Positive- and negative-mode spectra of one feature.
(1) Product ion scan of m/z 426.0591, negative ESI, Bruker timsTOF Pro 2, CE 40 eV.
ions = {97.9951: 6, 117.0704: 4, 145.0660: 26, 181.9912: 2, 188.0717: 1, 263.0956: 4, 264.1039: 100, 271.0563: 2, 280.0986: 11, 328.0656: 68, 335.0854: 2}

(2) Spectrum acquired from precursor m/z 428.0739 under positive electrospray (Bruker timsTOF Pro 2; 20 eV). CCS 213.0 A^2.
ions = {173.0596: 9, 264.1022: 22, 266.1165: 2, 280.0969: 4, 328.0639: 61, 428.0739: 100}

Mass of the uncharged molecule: 427.0664 from 426.0591 as [M-H]-; 427.0666 from 428.0739 as [M+H]+.
Question: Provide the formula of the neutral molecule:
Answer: C20H17N3O4S2
Question: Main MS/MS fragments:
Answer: from the [M-H]- precursor, 328.0656 C17H14NO4S-; 264.1039 C17H14NO2-; 263.0956 C17H13NO2-; 145.0660 C10H9O-; 97.9951 C3H2N2S-
Question: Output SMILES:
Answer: Cc1ccc2oc(C(=O)Nc3ccc(S(=O)(=O)Nc4nccs4)cc3)c(C)c2c1
